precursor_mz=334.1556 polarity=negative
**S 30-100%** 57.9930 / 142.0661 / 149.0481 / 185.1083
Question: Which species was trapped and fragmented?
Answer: [M-H]-
Question: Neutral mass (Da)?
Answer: 335.1634
Question: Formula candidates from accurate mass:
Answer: C20H21N3O2 (-1.5 ppm), C15H21F4N3O (+2.4 ppm), C15H24F3N3S (-4.3 ppm); 18 CHNOPSFCl formulas within 5 ppm
Question: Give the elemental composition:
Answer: C20H21N3O2
Question: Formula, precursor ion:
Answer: C20H20N3O2-
Question: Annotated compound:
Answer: Tubastatin A
Question: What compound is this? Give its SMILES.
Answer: CN1CCc2c(c3ccccc3n2Cc2ccc(C(=O)NO)cc2)C1
Question: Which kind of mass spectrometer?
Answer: Orbitrap ID-X
Question: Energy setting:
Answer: NCE 45%
